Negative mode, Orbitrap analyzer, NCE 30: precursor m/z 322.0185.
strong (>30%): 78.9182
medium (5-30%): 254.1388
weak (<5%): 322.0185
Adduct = [M-H]-
Formula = C13H14BrN3O2
Precursor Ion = C13H13BrN3O2-
Smiles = O=C(O)c1cc(Br)cc(NCCCn2cccn2)c1
